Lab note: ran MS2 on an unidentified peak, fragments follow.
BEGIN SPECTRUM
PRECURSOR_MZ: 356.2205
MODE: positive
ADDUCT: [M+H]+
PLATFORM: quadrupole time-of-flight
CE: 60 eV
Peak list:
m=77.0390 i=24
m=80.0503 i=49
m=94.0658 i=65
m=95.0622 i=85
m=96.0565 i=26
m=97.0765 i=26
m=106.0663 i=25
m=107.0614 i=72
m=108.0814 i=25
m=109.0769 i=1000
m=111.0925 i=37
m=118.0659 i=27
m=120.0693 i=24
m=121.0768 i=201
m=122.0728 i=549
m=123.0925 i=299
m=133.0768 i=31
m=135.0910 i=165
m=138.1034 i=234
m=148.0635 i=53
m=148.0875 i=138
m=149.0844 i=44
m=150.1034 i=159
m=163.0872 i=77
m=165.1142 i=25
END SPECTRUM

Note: [M+H]+ assumed; M = 356.2205 - 1.0073 = 355.2132 Da.
Note: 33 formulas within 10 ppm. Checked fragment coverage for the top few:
C15H26FN7O2 +0.1 ppm, 95%
C16H30N5O2P -1.4 ppm, 95%
C18H25N7O +3.3 ppm, 93%
The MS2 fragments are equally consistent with C18H25N7O and with C15H26FN7O2; C18H25N7O is the formula (+3.3 ppm, RDBE 10).
Peak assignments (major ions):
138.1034 C7H12N3+, loss of C11H14N4O
123.0925 C7H11N2+, loss of C11H15N5O
122.0728 C6H8N3+, loss of C12H18N4O
121.0768 C7H9N2+, loss of C11H17N5O
109.0769 C6H9N2+, loss of C12H17N5O
Q: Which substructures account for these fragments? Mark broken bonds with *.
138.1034 *NCC(*)c1cnn(C)c1C
123.0925 *CC(*)c1cnn(C)c1C
121.0768 *CC(*)c1cnn(C)c1C
109.0769 *C(*)c1cnn(C)c1C
Matched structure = 2-{4-[(3R,4S)-4-(1,5-dimethyl-1H-pyrazol-4-yl)pyrrolidine-3-carbonyl]piperazin-1-yl}pyrimidine, C18H25N7O, n1cccnc1N1CCN(C(=O)C2CNCC2c2cnn(C)c2C)CC1
